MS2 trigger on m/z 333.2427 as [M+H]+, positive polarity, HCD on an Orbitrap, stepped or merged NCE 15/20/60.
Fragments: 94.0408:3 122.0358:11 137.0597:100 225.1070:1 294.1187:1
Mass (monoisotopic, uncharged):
332.2351
Elemental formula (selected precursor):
C21H33O3+
Assign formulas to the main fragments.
137.0597 C8H9O2+; 122.0358 C7H6O2+
What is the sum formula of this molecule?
C21H32O3
Count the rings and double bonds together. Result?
6
Structure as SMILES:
CCCCCCCCCC=CC(=O)CCc1ccc(O)c(OC)c1
Library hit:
10-Shogaol
